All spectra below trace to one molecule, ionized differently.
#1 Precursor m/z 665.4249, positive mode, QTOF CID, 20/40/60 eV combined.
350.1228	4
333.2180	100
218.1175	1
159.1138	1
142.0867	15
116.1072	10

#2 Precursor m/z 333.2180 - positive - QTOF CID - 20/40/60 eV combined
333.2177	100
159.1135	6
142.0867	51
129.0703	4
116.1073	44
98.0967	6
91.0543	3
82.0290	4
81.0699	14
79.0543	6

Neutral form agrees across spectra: 332.2088 from 665.4249 as [2M+H]+, 332.2107 from 333.2180 as [M+H]+.
1. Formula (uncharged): C19H28N2O3
2. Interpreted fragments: from the [2M+H]+ precursor, 333.2180 C19H29N2O3+, 142.0867 C7H12NO2+, 116.1072 C6H14NO+
3. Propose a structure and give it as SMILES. CC1CN(C(=O)NCC2(c3ccccc3)CCOCC2)CC1CO
